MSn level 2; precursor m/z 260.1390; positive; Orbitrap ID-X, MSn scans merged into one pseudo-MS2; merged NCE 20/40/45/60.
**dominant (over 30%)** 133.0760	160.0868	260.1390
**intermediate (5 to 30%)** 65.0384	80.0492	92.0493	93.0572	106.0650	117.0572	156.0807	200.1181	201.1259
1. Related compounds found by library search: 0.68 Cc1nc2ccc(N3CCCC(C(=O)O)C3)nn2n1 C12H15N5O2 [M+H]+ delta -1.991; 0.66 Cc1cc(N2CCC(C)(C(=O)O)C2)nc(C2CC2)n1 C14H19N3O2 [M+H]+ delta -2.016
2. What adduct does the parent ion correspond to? [M+H]+
3. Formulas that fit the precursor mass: C11H21ClF3N (+1.0 ppm), C14H17N3O2 (-1.4 ppm), C7H17N9S (-4.0 ppm); 8 CHNOPSFCl formulas within 5 ppm
4. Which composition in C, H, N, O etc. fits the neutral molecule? C14H17N3O2
5. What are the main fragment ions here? 200.1181 C12H14N3+, 160.0868 C9H10N3+, 133.0760 C8H9N2+
6. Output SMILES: C(C)(C)(C)c1cc(C(=O)O)nn1Cc1cccnc1
